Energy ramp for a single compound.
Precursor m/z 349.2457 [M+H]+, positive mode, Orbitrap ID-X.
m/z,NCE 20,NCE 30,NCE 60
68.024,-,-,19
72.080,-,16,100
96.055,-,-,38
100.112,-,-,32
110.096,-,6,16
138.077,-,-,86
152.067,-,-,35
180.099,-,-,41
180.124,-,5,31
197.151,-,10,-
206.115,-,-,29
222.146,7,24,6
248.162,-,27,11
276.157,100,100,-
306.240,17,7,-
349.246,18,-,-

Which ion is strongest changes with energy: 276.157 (C12H18N7O+) at the low end, 72.080 (C4H10N+) at the high end.
1. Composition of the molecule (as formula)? C16H28N8O
2. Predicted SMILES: CCNc1nc(NC(C)C)nc(N(C#N)C(C)C(=O)N(CC)CC)n1
